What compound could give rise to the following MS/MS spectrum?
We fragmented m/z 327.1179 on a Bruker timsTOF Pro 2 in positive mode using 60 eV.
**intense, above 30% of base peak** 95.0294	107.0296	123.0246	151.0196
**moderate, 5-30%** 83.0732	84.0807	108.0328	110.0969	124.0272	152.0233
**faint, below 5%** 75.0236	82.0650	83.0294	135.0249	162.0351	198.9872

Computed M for [M+H]+: 327.1179 - 1.0073 = 326.1106
Entry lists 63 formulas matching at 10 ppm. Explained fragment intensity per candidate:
C15H17ClF2N4 -1.1 ppm, 94%
C15H19FN2O3S +1.8 ppm, 100%
C9H20FN6O2PS +4.9 ppm, 96%
Looks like C15H19FN2O3S is the answer: fragments fit, +1.8 ppm, RDBE 7.
MS2 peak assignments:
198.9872 C8H4FO3S+, loss of C7H16N2
135.0249 C8H4FO+, loss of C7H16N2O2S
110.0969 C7H12N+, loss of C8H8FNO3S
107.0296 C7H4F+, loss of C8H16N2O3S
84.0807 C5H10N+, loss of C10H10FNO3S; tetrahydropyridinium (piperidine type)
83.0732 C5H9N+, loss of C10H11FNO3S
82.0650 C5H8N+, loss of C10H12FNO3S
Annotation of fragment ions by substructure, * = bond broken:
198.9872 *S(=O)(=O)c1cc2cc(F)ccc2o1
135.0249 *c1cc2cc(F)ccc2o1
110.0969 *CCC1CCCCN1*
83.0732 *C1CCCCN1*
Assigned: 2-{1-[(5-fluoro-1-benzofuran-2-yl)sulfonyl]piperidin-2-yl}ethan-1-amine / C15H19FN2O3S / c1cc2oc(S(=O)(=O)N3CCCCC3CCN)cc2cc1F
